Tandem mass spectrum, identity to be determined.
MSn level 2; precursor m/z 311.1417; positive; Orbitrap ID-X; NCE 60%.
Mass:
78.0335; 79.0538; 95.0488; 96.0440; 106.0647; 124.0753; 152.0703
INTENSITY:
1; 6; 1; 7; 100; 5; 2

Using [M+H]+, the arithmetic 311.1417 - 1.0073 gives 310.1344 Da for M.
formula_candidates=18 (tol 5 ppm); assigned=C15H22N2O3S; error=-2.2 ppm; rdbe=6
Going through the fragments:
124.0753 C7H10NO+, loss of C8H13NO2S
106.0647 C7H8N+, loss of C8H15NO3S
96.0440 C5H6NO+, loss of C10H17NO2S
79.0538 C6H7+, loss of C9H16N2O3S
Output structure CS(=O)(=O)C1CCCN(C(=O)c2ncccc2CC)CC1, formula C15H22N2O3S.
